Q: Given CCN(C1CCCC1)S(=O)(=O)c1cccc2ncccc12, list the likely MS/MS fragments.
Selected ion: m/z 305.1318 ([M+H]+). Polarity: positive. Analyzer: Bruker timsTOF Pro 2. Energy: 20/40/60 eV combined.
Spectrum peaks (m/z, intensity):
102.048 5
112.113 9
128.050 5
129.058 75
146.061 8
194.028 7
209.039 2
237.070 26
305.133 100
